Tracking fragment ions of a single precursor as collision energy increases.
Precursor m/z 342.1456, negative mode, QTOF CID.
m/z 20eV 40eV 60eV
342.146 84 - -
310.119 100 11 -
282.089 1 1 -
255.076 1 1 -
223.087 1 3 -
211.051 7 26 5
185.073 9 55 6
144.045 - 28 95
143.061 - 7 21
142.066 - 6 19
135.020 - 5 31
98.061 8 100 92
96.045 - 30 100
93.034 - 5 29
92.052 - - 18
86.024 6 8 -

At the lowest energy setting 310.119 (C17H16N3O3-) is the base peak; at the highest, 96.045 (C5H6NO-) is.
Question: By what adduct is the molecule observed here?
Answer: [M-H]-
Question: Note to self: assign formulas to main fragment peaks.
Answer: 310.119 C17H16N3O3-; 211.051 C12H7N2O2-; 185.073 C11H9N2O-; 142.066 C10H8N-; 135.020 C6H3N2O2-; 98.061 C5H8NO-; 96.045 C5H6NO-; 93.034 C6H5O-
Question: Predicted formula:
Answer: C18H21N3O4
Question: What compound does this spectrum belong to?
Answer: 3-(methoxymethyl)-N-(2-phenoxypyridin-4-yl)morpholine-4-carboxamide
Question: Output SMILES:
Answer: COCC1COCCN1C(=O)Nc1ccnc(Oc2ccccc2)c1
